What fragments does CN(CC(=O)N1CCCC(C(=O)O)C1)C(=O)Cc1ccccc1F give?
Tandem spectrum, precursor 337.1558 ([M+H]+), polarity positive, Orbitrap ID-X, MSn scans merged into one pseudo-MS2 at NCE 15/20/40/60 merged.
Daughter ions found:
strong (>30%): 44.0495 109.0447 208.0770
medium (5-30%): 57.0135 83.0291 180.0820
weak (<5%): 59.0291 63.0229 84.0806 112.0755 130.0861
